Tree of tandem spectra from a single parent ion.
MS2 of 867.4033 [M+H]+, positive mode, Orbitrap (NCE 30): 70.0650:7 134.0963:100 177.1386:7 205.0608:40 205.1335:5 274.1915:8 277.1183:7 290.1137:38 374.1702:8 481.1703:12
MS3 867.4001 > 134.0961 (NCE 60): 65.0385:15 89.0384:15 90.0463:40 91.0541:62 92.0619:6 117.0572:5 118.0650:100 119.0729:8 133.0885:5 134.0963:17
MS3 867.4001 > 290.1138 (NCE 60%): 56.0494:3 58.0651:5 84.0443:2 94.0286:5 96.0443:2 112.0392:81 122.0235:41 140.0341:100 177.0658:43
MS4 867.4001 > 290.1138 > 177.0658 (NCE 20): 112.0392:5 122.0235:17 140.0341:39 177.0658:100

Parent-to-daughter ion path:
C45H55N8O10+ -(C36H43N7O10)-> C9H12N+
Which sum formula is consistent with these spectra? C45H54N8O10. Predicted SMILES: CCC1NC(=O)C(NC(=O)c2ncccc2O)C(C)OC(=O)C(c2ccccc2)NC(=O)C2CC(=O)CCN2C(=O)C(Cc2ccc(N(C)C)cc2)N(C)C(=O)C2CCCN2C1=O. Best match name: Pristinamycin IA.
